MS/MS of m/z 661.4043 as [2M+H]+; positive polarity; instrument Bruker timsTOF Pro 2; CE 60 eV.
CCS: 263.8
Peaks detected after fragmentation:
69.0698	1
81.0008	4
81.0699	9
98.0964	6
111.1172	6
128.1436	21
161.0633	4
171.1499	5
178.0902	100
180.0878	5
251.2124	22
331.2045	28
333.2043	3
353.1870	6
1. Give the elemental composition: C16H30N2O3S
2. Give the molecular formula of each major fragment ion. 331.2045 C16H31N2O3S+; 251.2124 C15H27N2O+; 178.0902 C7H16NO2S+
3. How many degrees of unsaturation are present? 3
4. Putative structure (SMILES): S(C)(=O)(=O)C1CCCC(NC(=O)NCC2CCCCC2C)C1
